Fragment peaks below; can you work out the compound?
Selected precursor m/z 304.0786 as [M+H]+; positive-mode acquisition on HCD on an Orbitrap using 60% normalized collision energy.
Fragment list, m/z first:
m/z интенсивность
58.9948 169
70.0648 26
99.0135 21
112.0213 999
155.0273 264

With [M+H]+ as the ion type, we get M = 304.0786 - 1.0073 = 303.0713.
Within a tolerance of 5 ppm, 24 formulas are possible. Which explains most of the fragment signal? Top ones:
C9H11F2N7OS -0.2 ppm, 100%
C11H17N3O3S2 +0.6 ppm, 100%
C11H15ClFN5S -2.5 ppm, 100%
C9H19FNO5PS +2.5 ppm, 100%
Tied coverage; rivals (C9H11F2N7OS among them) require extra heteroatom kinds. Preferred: C11H17N3O3S2, +0.6 ppm, RDBE 5.
Fragment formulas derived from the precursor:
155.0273 C6H7N2OS+, loss of C5H11NO2S
112.0213 C5H6NS+, loss of C6H12N2O3S
58.9948 C2H3S+, loss of C9H15N3O3S
The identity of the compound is CC1CS(=O)(=O)CCN1C(=O)NCCc1nccs1, formula C11H17N3O3S2.
Stereochemistry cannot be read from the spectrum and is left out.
